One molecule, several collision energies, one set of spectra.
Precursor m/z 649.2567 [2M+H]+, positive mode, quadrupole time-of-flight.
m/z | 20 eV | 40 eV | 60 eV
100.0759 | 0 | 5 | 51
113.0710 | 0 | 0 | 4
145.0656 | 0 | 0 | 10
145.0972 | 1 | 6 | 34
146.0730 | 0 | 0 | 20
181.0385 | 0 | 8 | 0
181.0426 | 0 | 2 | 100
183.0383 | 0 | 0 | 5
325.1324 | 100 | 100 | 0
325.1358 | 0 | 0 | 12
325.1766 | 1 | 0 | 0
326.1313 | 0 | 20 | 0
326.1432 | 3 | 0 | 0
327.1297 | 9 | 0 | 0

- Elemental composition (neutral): C16H21ClN2O3
- Proposed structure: C1CCOc2c(Cl)cccc2C1NC(=O)C1CC(OC)CN1
